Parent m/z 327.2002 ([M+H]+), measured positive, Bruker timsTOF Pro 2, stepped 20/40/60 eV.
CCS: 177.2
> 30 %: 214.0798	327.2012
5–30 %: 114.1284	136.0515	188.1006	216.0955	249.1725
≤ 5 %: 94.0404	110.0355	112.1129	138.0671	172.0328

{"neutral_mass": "326.1918", "precursor_ion": "C16H25F2N4O+", "fragments": "216.0955 C9H12F2N3O+, 214.0798 C9H10F2N3O+, 188.1006 C8H12F2N3+, 136.0515 C6H6N3O+, 114.1284 C7H16N+", "formula": "C16H24F2N4O", "rdbe": "6", "groups": "amide, aniline nitrogen, pyrrolidine, pyrazole", "smiles": "CCC1C(C)CCN1C(=O)c1cnn2c1NC(C)CC2C(F)F"}
